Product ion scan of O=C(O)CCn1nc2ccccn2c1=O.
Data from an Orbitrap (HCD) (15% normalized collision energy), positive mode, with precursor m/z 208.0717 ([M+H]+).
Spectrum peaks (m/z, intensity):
Mass,Height,annotation
136.0503,43,C6H6N3O+
148.0502,6,C7H6N3O+
190.0608,100,C9H8N3O2+
208.0716,23,C9H10N3O3+
